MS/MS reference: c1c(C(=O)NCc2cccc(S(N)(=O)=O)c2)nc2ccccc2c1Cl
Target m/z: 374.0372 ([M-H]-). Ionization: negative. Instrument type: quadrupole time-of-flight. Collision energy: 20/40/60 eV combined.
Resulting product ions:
<peaks>
79.982	7 H2NO2S-
92.051	4
119.062	5
147.056	4
156.013	13 C6H6NO2S-
183.023	15 C7H7N2O2S-
211.019	89
338.061	80 C17H12N3O3S-
374.038	100 C17H13ClN3O3S-
</peaks>
